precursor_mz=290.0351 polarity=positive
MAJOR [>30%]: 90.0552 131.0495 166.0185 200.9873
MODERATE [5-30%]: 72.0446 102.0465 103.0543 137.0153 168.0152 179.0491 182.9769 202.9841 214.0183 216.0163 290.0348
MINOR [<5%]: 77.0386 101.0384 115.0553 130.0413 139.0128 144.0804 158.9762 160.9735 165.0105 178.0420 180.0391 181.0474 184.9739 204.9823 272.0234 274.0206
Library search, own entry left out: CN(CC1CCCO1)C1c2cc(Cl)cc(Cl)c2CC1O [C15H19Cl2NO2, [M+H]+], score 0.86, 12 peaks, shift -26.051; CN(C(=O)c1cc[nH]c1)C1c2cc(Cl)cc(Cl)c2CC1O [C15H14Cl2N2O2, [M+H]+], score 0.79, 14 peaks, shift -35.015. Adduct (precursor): [M+H]+. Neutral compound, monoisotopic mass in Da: 289.0272. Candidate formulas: C12H13Cl2NO3 (+2.0 ppm), C8H5F2N5O5 (+6.7 ppm), C12H8N3O4P (+8.9 ppm); 50 CHNOPSFCl formulas within 10 ppm. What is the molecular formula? C12H13Cl2NO3. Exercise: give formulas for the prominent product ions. 214.0183 C10H10Cl2N+, 200.9873 C9H7Cl2O+, 131.0495 C9H7O+, 90.0552 C3H8NO2+, 72.0446 C3H6NO+. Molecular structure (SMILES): CN(C(=O)CO)C1c2cc(Cl)cc(Cl)c2CC1O. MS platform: Bruker timsTOF Pro 2. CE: 20/40/60 eV combined. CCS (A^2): 164.8.
